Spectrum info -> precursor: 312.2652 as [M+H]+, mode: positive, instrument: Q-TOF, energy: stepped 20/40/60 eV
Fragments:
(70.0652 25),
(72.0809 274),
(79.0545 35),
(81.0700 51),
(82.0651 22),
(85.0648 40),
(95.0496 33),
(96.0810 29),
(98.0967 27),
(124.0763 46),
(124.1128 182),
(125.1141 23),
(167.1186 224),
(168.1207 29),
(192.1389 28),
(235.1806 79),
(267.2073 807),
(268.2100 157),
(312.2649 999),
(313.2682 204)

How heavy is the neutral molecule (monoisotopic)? 311.2573
Can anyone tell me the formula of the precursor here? C17H34N3O2+
For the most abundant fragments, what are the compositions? 267.2073 C15H27N2O2+; 235.1806 C14H23N2O+; 167.1186 C9H15N2O+; 124.1128 C8H14N+; 124.0763 C7H10NO+; 85.0648 C5H9O+; 81.0700 C6H9+; 72.0809 C4H10N+
What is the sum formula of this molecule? C17H33N3O2
Can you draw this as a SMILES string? COC1(CC(=O)NCC2CCN(CCN(C)C)CC2)CCC1
